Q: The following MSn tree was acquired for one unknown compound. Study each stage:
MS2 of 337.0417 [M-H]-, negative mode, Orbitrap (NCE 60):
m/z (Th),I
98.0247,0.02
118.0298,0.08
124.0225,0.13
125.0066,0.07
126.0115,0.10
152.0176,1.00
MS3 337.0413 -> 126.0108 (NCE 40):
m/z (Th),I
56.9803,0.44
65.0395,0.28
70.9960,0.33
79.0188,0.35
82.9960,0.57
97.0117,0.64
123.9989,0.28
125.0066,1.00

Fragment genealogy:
C15H14ClN2O3S- -(C9H9NO3S)-> C6H5ClN-
So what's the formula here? C15H15ClN2O3S
Any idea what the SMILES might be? COC(=O)c1c(NC(=O)Nc2cccc(Cl)c2)sc(C)c1C
